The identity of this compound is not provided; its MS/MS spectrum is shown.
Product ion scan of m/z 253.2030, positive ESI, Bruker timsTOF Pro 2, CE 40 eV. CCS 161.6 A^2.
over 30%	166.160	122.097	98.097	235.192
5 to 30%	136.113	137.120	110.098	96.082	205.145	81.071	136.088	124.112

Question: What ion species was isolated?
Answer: [M+H]+
Question: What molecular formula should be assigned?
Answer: C13H24N4O
Question: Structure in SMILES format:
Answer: n1cnn(CC2CCN(CC(C)(O)CC)CC2)c1
